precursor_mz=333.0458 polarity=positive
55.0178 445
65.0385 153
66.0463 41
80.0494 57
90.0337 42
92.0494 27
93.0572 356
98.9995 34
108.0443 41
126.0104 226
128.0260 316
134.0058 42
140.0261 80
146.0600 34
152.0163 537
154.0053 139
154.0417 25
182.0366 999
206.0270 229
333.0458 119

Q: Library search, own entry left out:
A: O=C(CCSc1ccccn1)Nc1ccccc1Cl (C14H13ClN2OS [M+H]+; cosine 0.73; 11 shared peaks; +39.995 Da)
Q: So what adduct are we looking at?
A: [M+H]+
Q: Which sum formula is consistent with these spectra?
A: C16H13ClN2O2S
Q: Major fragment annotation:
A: 182.0366 C9H9ClNO+; 152.0163 C7H6NOS+; 55.0178 C3H3O+
Q: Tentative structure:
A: O=C(CCSc1nc2ccccc2o1)Nc1ccccc1Cl
Q: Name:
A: 3-(1,3-benzoxazol-2-ylsulfanyl)-N-(2-chlorophenyl)propanamide
Q: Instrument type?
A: Orbitrap ID-X, MSn scans merged into one pseudo-MS2
Q: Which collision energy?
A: NCE 15/20/40/60 merged
